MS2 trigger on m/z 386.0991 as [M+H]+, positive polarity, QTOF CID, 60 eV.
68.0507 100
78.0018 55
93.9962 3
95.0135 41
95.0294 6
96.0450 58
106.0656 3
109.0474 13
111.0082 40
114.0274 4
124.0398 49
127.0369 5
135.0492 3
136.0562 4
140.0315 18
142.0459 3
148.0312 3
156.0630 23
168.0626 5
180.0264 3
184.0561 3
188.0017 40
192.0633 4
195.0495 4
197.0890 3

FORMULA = C16H17F2N3O4S
FRAGMENTS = 188.0017 C6H6NO4S+; 156.0630 C8H8F2N+; 140.0315 C7H4F2N+; 127.0369 C7H5F2+; 124.0398 C6H6NO2+; 95.0294 C6H4F+; 78.0018 CH4NOS+; 68.0507 C4H6N+
SMILES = o1c(C(=O)N2CCN(c3cc(F)ccc3F)CC2)ccc1S(=O)(=O)NC
NAME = 5-[4-(2,5-difluorophenyl)piperazine-1-carbonyl]-N-methylfuran-2-sulfonamide
